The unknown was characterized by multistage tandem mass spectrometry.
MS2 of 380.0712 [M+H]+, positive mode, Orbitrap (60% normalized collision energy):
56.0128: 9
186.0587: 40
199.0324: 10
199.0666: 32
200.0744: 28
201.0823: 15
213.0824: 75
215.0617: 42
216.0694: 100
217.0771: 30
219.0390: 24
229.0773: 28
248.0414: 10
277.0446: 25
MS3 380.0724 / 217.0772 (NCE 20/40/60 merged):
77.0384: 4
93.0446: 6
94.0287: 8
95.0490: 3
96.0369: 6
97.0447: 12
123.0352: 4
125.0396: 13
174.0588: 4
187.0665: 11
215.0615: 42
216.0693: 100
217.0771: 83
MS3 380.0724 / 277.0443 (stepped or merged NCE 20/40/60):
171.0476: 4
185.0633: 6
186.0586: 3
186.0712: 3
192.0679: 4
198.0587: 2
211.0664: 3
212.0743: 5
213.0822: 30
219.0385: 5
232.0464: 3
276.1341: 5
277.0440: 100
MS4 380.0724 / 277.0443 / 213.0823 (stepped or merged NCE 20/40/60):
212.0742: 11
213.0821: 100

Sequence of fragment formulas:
C16H15FN3O5S+, minus C3H5NO3 gives C13H10FN2O2S+, minus O2S gives C13H10FN2+
1. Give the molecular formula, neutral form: C16H14FN3O5S
2. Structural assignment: COC(=O)CN1C(=O)N(c2ccc(C)c(F)c2)c2ncccc2S1(=O)=O
